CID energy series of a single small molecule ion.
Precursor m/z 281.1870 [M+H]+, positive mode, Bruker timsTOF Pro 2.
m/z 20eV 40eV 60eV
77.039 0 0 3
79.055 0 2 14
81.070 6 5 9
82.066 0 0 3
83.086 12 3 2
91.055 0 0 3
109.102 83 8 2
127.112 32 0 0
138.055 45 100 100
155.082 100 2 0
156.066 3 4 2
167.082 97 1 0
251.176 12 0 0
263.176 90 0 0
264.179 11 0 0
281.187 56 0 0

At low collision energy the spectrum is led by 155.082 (C7H11N2O2+); at high energy, 138.055 (C7H8NO2+) takes over.
1. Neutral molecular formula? C15H24N2O3
2. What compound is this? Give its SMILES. CC(C)c1cc(C(=O)NCC2CCOC2C(C)C)no1
3. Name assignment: 5-(propan-2-yl)-N-{[(2R,3R)-2-(propan-2-yl)oxolan-3-yl]methyl}-1,2-oxazole-3-carboxamide
